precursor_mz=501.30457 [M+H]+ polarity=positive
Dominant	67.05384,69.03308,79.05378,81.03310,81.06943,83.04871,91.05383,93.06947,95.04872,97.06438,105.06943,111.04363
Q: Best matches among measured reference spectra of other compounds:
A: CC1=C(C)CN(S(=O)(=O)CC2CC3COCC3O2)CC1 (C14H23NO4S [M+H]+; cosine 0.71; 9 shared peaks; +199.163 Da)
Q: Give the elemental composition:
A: C26H44O9
Q: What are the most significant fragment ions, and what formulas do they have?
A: 111.04363 C6H7O2+; 83.04871 C5H7O+; 69.03308 C4H5O+
Q: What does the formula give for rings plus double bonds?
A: 5
Q: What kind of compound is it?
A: Fatty acids and conjugates
Q: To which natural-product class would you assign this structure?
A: Polyketides > Linear polyketides
Q: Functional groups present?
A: carboxylic acid, ester, alcohol, epoxide, long alkyl chain
Q: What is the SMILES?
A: CC(=CC(=O)OCCCCCCCCC(=O)O)CC1OCC(CC2OC2C(C)C(C)O)C(O)C1O
Q: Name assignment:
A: Mupirocin
Q: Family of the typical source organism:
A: Pseudomonadaceae
Q: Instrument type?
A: Orbitrap ID-X
Q: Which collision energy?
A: 60% (normalized)
